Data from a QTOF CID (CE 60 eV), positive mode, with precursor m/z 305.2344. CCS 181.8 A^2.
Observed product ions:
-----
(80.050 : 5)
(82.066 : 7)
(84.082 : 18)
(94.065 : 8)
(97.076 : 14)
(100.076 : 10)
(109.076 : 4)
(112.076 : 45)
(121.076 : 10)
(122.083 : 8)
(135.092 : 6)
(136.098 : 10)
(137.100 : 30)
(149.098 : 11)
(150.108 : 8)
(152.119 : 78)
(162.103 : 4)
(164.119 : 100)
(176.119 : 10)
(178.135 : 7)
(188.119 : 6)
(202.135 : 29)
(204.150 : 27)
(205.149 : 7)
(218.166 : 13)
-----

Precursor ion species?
[M+H]+
Composition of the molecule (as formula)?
C17H28N4O
Ion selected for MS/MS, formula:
C17H29N4O+
Which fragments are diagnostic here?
100.076 = methylene-morpholinium
Structure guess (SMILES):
C1COCCN1C1CN(c2cc(CC)nc(CC)n2)CC1C
